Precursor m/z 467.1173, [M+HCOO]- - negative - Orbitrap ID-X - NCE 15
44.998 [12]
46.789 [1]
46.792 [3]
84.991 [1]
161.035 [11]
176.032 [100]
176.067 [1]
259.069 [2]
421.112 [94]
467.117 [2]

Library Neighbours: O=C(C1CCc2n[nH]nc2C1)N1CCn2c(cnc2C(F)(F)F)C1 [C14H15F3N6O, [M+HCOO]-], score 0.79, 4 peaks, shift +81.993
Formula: C19H17F3N4O4
Smiles: O=C(NCCCn1nc(-c2ccco2)ccc1=O)Nc1ccc(OC(F)(F)F)cc1
